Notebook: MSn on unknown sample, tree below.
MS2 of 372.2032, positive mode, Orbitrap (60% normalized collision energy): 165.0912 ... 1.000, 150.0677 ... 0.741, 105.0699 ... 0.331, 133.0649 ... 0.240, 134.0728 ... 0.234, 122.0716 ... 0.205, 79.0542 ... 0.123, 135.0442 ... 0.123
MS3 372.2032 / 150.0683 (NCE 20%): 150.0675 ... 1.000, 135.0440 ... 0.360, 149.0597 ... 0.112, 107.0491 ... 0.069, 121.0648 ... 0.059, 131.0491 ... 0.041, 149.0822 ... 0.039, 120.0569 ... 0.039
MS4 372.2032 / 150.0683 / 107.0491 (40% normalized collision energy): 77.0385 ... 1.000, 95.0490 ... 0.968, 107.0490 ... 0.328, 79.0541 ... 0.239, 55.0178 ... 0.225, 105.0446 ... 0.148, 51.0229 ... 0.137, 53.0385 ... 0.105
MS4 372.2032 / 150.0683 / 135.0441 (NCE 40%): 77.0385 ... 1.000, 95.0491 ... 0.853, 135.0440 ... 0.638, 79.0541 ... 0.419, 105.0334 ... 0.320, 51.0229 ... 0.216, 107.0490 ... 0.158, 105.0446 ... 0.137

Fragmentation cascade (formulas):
C19H26N5O3+, minus C10H16N5O gives C9H10O2+, minus C2H3O gives C7H7O+
C19H26N5O3+, minus C10H16N5O gives C9H10O2+, minus CH3 gives C8H7O2+
Which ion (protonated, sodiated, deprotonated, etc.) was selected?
[M+H]+
What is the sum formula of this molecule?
C19H25N5O3
In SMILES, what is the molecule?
COc1ccc(C(C)NC(=O)N2CCN(c3ncccn3)CC2)cc1OC
